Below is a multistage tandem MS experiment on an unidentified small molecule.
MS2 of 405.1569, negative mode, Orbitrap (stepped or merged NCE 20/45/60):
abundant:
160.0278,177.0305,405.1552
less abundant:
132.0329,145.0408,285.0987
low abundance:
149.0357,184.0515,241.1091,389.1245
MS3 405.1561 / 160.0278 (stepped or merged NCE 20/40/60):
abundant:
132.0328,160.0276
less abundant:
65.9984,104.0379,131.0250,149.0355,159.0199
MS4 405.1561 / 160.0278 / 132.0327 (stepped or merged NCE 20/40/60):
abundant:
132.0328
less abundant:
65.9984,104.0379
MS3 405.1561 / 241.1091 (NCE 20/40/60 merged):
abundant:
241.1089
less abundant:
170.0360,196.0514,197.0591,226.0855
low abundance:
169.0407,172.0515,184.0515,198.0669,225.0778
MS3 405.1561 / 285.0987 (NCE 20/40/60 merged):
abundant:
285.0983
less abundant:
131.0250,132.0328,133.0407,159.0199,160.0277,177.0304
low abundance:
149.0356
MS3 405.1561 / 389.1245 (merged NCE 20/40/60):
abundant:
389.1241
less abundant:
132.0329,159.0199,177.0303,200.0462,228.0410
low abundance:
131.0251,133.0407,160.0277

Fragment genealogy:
C22H21N4O4-, minus C14H17N2O2 gives C8H4N2O2-, minus CO gives C7H4N2O-
C22H21N4O4-, minus C9H8O3 gives C13H13N4O-
C22H21N4O4-, minus C8H8O gives C14H13N4O3-
C22H21N4O4-, minus CH4 gives C21H17N4O4-
What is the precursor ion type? [M-H]-
Which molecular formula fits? C22H22N4O4
Enter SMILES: c1ccccc1C(=O)N1CCN(C(=O)C(=O)c2c[nH]c3nccc(OC)c23)C(C)C1
